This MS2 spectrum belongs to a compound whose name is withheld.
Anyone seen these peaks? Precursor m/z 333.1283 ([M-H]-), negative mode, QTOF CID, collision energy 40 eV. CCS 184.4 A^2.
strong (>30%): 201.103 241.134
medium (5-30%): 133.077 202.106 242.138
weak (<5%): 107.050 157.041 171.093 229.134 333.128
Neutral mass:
334.1351
What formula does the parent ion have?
C17H21N2O3S-
Give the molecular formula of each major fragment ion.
241.134 C15H17N2O-; 229.134 C14H17N2O-; 201.103 C12H13N2O-; 133.077 C8H9N2-
Anyone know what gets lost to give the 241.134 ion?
C2H4O2S
Formula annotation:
C17H22N2O3S
Functional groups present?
amide; aniline nitrogen; sulfonamide; benzene ring
Compound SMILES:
C=C1CC(C)(C(=O)Nc2ccc(C)c(N3CCCS3(=O)=O)c2)C1
